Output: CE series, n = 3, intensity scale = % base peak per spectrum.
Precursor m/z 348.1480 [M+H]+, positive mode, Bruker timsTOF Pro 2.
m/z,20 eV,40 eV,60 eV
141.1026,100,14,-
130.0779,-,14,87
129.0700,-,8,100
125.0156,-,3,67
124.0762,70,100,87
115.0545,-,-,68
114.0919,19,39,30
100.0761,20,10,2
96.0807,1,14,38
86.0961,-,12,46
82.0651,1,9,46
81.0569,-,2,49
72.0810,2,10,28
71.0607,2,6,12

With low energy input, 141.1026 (C7H13N2O+) is the prominent product ion; with high energy input, 129.0700 (C10H9+) is.
1. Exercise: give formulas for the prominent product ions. 141.1026 C7H13N2O+, 130.0779 C10H10+, 129.0700 C10H9+, 125.0156 C7H6Cl+, 124.0762 C7H10NO+, 115.0545 C9H7+, 100.0761 C5H10NO+, 96.0807 C6H10N+
2. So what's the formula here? C18H22ClN3O2
3. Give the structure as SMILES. N(C(=O)NC1CC(c2ccc(Cl)cc2)C1)c1c(C)noc1C(C)C
4. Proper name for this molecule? 1-[3-methyl-5-(propan-2-yl)-1,2-oxazol-4-yl]-3-[(1r,3r)-3-(4-chlorophenyl)cyclobutyl]urea
